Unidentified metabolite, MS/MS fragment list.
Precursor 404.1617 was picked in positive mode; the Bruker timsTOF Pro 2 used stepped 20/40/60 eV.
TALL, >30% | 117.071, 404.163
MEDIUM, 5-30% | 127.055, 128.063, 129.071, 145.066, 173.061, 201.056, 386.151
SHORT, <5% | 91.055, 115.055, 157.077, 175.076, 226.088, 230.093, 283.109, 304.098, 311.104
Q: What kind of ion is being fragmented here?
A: [M+H]+
Q: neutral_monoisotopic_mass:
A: 403.1532
Q: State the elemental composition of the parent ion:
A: C23H22N3O4+
Q: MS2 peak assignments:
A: 386.151 C23H20N3O3+; 129.071 C10H9+; 117.071 C9H9+
Q: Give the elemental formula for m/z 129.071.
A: C10H9+
Q: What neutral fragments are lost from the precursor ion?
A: H2O (water) to 386.151
Q: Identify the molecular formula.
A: C23H21N3O4
Q: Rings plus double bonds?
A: 15
Q: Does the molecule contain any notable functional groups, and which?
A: amide, benzene ring, pyrazole
Q: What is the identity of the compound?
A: N-(1,5-dimethyl-3-oxo-2-phenyl-2,3-dihydro-1H-pyrazol-4-yl)-7,8-dimethyl-4-oxo-4H-chromene-2-carboxamide
Q: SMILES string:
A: Cc1ccc2c(=O)cc(C(=O)Nc3c(C)n(C)n(-c4ccccc4)c3=O)oc2c1C
